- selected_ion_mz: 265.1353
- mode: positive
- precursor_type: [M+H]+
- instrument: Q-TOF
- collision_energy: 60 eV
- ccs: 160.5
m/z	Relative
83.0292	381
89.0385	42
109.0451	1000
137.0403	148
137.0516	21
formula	C14H17FN2O2
smiles	Cc1cc(C(=O)N2CCOC3CNCC32)ccc1F
